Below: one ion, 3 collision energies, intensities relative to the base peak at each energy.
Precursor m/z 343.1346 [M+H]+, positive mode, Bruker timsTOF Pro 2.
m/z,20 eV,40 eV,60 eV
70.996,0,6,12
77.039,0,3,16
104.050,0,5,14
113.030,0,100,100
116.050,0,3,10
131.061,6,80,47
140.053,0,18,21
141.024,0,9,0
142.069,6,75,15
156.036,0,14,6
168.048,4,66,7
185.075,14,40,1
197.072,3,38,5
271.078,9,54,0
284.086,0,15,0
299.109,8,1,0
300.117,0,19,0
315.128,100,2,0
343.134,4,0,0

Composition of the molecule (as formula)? C16H18N6OS
Output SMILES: CCCc1nc(C)c(C(=O)NCc2ccc(-c3nnn[nH]3)cc2)s1
